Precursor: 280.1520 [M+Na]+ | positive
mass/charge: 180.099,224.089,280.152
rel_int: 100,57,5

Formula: C13H23NO4
Fragments: 224.089 C9H15NNaO4+, 180.099 C8H15NNaO2+
Rdbe: 3
Smiles: COC(=O)C1(C)CCCN(C(=O)OC(C)(C)C)C1
Instrument: Orbitrap ID-X
Collision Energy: NCE 30%
